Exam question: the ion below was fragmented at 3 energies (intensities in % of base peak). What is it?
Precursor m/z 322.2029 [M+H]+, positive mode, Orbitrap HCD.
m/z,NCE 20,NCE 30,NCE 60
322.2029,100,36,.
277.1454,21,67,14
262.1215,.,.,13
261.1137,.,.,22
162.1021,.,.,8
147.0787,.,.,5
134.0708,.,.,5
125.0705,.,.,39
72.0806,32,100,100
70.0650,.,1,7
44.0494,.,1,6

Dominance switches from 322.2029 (C19H24N5+) to 72.0806 (C4H10N+) across the collision energy range.
Label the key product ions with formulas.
277.1454 C17H17N4+, 262.1215 C16H14N4+, 261.1137 C16H13N4+, 72.0806 C4H10N+
What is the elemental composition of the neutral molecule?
C19H23N5
Deduced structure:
CC(C)c1cc(NCCN(C)C)n2c(nc3ccccc32)c1C#N
